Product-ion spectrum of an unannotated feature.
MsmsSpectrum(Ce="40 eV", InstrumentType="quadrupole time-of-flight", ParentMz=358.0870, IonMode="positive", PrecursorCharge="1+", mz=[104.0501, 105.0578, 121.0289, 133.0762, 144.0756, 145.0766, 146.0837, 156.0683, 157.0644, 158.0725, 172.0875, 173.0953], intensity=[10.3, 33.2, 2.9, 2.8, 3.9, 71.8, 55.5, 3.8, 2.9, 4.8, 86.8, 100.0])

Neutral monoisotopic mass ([M+H]+): 358.0870 - 1.0073 = 357.0797 Da
10 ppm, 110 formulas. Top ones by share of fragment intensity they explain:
C12H10F3N7O3 0.0 ppm, 100%
C13H15N3O9 -3.1 ppm, 100%
C17H15N3O4S +3.9 ppm, 100%
Fragment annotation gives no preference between C17H15N3O4S and C13H15N3O9; C17H15N3O4S is the formula (+3.9 ppm, RDBE 12).
Given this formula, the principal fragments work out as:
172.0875 C10H10N3+, loss of C7H6O4S
158.0725 C9H8N3+, loss of C8H8O4S
145.0766 C9H9N2+, loss of C8H7NO4S
105.0578 C7H7N+, loss of C10H9N2O4S
104.0501 C7H6N+, loss of C10H10N2O4S
Suggested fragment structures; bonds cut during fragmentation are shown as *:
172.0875 *Nc1cc(-n2cccn2)ccc1C
158.0725 *Nc1cc(-n2cccn2)ccc1*
145.0766 *c1ccc(-n2cccn2)cc1*
105.0578 *Nc1cc(*)ccc1C
This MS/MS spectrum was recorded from Cc1ccc(-n2cccn2)cc1NS(=O)(=O)c1ccc2c(c1)OCO2, which has the formula C17H15N3O4S.
